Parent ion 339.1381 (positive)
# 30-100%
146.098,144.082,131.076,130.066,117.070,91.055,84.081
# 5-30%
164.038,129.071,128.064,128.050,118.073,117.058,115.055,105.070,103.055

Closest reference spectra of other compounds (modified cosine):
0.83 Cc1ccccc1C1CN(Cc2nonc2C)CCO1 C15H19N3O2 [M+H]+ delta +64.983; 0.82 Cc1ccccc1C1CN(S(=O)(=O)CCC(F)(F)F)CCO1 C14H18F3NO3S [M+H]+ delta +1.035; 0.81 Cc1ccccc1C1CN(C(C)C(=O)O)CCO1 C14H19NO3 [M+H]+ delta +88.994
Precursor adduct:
[M+H]+
Calc. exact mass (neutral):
338.1300
Formula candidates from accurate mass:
C16H22N2O4S (+2.4 ppm), C13H21ClF2N4O2 (-3.8 ppm), C18H23ClO4 (+6.9 ppm), C13H18N6O5 (-9.0 ppm), C13H23F5O2S (-9.1 ppm); 68 CHNOPSFCl formulas within 10 ppm
What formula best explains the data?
C16H22N2O4S
Fragment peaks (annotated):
146.098 C10H12N+, 144.082 C10H10N+, 130.066 C9H8N+
Product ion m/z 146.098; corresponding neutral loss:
C6H11NO4S
Which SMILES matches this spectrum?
N1(S(=O)(=O)N2CCCC(C(=O)O)C2)Cc2ccccc2C(C)C1
Any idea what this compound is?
1-[(4-methyl-1,2,3,4-tetrahydroisoquinolin-2-yl)sulfonyl]piperidine-3-carboxylic acid
MS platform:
Bruker timsTOF Pro 2
CE:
60 eV
Collision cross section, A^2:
170.9
